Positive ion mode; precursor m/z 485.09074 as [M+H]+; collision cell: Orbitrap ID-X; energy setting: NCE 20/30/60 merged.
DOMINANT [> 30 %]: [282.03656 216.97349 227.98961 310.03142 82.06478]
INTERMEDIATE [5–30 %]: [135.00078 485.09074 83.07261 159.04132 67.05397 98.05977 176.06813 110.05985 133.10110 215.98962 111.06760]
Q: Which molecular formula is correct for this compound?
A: C20H19F3N4O3S2
Q: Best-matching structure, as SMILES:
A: O=C(NCc1cccc(C(F)(F)F)c1)C1CCN(S(=O)(=O)c2cccc3nsnc23)CC1
